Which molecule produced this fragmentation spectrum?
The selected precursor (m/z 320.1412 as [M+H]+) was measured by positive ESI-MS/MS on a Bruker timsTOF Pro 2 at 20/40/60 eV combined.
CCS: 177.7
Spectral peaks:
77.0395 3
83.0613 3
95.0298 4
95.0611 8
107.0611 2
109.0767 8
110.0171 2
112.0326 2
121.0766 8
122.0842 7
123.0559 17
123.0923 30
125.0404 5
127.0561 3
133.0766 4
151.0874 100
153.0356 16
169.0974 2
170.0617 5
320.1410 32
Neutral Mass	319.1332
Precursor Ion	C16H19FN3O3+
Fragments	170.0617 C8H9FNO2+, 153.0356 C8H6FO2+, 125.0404 C7H6FO+, 122.0842 C7H10N2+, 95.0298 C6H4F+
Formula	C16H18FN3O3
Rdbe	9
Groups	amide; methoxy; benzene ring; imidazole; aryl fluoride
Smiles	COc1cc(C(=O)NC2(c3nc(C)c[nH]3)CCOC2)ccc1F
